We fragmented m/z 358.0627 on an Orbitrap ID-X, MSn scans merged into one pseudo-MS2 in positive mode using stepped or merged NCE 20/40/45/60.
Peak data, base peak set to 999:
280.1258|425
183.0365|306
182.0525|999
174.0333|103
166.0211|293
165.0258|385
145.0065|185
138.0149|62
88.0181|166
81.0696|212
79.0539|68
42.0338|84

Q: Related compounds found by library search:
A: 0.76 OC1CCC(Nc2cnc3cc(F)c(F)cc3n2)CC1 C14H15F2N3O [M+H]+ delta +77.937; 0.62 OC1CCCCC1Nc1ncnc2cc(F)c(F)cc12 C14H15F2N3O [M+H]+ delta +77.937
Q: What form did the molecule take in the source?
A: [M+H]+
Q: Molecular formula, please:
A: C14H16ClN3O4S
Q: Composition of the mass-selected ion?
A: C14H17ClN3O4S+
Q: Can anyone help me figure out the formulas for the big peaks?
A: 42.0338 C2H4N+
Q: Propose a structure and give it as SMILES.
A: Cn1cc(S(=O)(=O)NCC(Cc2cccc(Cl)c2)C(=O)O)cn1
